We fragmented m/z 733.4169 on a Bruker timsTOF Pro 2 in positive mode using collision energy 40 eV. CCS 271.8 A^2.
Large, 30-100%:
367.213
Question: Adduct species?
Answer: [2M+H]+
Question: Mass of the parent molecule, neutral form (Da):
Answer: 366.2056
Question: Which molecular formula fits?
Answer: C21H26N4O2
